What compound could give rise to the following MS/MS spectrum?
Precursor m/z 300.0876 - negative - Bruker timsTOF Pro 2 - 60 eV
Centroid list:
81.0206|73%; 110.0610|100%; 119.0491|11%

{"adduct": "[M-H]-", "formula": "C16H15NO5", "smiles": "Cc1oc(CNC(=O)C2COc3ccccc32)cc1C(=O)O"}
